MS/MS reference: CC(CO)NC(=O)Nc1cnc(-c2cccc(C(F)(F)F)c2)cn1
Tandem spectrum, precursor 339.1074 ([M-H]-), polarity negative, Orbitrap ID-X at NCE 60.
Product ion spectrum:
dominant (> 30 %):
238.0592 [C11H7F3N3-]; 211.0483
intermediate (5–30 %):
184.0373; 183.0117; 191.0422
minor (≤ 5 %):
151.0295 [C10H3N2-]; 190.0339
